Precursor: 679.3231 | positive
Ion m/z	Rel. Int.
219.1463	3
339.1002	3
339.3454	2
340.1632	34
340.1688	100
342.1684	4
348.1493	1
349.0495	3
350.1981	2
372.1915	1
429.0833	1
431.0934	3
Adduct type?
[2M+H]+
What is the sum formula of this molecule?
C19H21N3O3
Instrument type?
Bruker timsTOF Pro 2
Which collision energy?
20 eV
Collision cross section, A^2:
241.4
